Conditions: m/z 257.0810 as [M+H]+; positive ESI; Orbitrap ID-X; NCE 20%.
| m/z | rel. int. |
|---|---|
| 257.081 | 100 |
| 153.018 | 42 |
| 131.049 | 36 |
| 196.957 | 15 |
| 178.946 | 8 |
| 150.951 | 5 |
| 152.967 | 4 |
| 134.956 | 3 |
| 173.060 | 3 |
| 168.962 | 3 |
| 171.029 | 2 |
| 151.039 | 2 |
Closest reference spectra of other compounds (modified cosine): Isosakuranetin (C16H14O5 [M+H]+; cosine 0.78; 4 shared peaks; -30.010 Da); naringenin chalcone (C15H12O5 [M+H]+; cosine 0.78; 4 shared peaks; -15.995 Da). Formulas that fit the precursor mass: C15H12O4 (+0.6 ppm), C10H15F3O2S (-3.0 ppm), C7H16N2O6S (+3.2 ppm); 14 CHNOPSFCl formulas within 5 ppm. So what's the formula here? C15H12O4. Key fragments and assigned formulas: 153.018 C7H5O4+, 131.049 C9H7O+. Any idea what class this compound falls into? Phenylpropanoids and polyketides > Linear 1,3-diarylpropanoids. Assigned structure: O=C(C=Cc1ccccc1)c1c(O)cc(O)cc1O. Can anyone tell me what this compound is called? Pinocembrin chalcone. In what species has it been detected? Populus szechuanica, Populus laurifolia and 21 more.
